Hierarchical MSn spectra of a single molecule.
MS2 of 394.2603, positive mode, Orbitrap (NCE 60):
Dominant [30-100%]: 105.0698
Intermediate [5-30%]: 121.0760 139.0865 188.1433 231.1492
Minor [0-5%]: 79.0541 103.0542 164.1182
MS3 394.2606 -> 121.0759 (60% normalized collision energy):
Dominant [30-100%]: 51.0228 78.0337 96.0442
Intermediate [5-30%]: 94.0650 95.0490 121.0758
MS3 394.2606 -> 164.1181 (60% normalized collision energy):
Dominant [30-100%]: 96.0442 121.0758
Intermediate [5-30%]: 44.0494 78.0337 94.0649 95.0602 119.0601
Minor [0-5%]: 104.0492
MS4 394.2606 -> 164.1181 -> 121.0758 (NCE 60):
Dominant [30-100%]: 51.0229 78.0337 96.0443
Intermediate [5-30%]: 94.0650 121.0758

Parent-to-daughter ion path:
C23H32N5O+ -(C16H23N3O)-> C7H9N2+
C23H32N5O+ -(C14H18N2O)-> C9H14N3+ -(C2H5N)-> C7H9N2+
Q: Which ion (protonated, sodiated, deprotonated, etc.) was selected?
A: [M+H]+
Q: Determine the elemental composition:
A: C23H31N5O
Q: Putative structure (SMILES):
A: O=C(NC1CCN(CCc2ccccc2)CC1)N1CCN(c2ccccn2)CC1
